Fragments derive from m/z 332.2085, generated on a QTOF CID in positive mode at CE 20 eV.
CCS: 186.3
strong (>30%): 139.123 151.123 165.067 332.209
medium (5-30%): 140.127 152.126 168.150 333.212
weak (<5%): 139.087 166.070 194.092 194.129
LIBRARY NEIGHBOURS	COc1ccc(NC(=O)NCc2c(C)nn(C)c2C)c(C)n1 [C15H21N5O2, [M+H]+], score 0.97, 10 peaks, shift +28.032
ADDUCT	[M+H]+
CANDIDATE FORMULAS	C17H25N5O2 (+1.2 ppm), C17H33NOS2 (+2.6 ppm), C14H29ClF3N3 (+3.1 ppm), C16H30ClN3O2 (-4.3 ppm); 17 CHNOPSFCl formulas within 10 ppm
FORMULA	C17H25N5O2
GROUPS	methoxy; urea; pyridine; pyrazole
SMILES	CCc1nn(C)c(CC)c1CNC(=O)Nc1ccc(OC)nc1C
